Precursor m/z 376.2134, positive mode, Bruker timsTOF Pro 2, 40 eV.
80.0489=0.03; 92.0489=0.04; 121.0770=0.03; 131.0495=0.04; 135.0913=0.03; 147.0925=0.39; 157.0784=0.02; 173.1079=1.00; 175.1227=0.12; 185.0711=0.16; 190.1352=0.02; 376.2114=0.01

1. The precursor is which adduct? [M+H]+
2. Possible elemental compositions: C22H25N5O (+0.6 ppm), C19H34FNOS2 (-1.2 ppm), C22H33NS2 (+1.8 ppm), C17H25F4N5 (+4.0 ppm), C11H31ClFN9S (-9.2 ppm); 44 CHNOPSFCl formulas within 10 ppm
3. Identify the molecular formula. C22H25N5O
4. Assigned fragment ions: 185.0711 C11H9N2O+; 175.1227 C11H15N2+; 173.1079 C11H13N2+; 147.0925 C9H11N2+; 131.0495 C9H7O+; 92.0489 C6H6N+
5. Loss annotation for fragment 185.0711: C11H17N3
6. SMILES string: O=C(NC1CCN(Cc2ccncc2)CC1)c1ccc(Cn2ccnc2)cc1
